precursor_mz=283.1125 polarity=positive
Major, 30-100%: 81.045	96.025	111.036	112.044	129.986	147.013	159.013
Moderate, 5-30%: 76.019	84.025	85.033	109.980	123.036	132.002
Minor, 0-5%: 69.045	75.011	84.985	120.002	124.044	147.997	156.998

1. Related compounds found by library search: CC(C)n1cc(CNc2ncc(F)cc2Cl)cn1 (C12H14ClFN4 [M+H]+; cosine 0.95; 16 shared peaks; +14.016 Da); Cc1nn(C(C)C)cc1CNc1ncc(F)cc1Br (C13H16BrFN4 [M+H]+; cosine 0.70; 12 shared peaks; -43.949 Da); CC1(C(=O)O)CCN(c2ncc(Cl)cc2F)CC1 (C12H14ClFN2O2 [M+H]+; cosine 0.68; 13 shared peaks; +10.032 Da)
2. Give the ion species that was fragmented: [M+H]+
3. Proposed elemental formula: C13H16ClFN4
4. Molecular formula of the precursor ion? C13H17ClFN4+
5. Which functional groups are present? pyridine; pyrazole; aryl fluoride; aryl chloride
6. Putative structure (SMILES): CC(C)(C)n1cc(CNc2ncc(F)cc2Cl)cn1
7. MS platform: Bruker timsTOF Pro 2
8. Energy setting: 60 eV
9. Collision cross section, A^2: 166.5
